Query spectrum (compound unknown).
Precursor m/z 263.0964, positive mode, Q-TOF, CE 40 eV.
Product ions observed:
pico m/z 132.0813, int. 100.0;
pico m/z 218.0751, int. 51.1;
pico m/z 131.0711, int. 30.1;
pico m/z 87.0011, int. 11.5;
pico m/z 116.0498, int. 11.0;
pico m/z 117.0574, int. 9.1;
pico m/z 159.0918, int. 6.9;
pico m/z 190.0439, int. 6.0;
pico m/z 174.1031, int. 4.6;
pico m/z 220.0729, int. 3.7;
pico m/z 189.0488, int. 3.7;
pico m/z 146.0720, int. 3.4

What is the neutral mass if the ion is [M+H]+? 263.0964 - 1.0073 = 262.0891 Da.
My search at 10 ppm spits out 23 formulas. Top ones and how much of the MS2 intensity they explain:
C7H17F2N2O4P -1.1 ppm, 80%
C12H14N4OS +1.1 ppm, 86%
C10H16FN2O3P +3.3 ppm, 71%
C12H11FN4O2 +9.6 ppm, 56%
The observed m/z 174.1031 matches C10H12N3+, which is contained in C12H14N4OS and absent from C7H17F2N2O4P.
With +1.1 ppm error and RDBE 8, C12H14N4OS fits the fragments better than the alternatives.
Given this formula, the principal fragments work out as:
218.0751 C11H12N3S+, loss of formamide (or NH3 + CO) (CH3NO)
190.0439 C9H8N3S+, loss of C3H7NO
189.0488 C10H9N2S+, loss of C2H6N2O
174.1031 C10H12N3+, loss of C2H3NOS
146.0720 C8H8N3+, loss of C4H7NOS
Annotated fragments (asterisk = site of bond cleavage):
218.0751 *CSc1nnc(-c2ccc(CC)cc2)[nH]1
174.1031 *c1nnc(-c2ccc(CC)cc2)[nH]1
146.0720 *c1ccc(-c2nnc(*)[nH]2)cc1
The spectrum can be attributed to 2-{[5-(4-ethylphenyl)-4H-1,2,4-triazol-3-yl]sulfanyl}acetamide, C12H14N4OS, CCc1ccc(-c2nnc(SCC(N)=O)[nH]2)cc1.
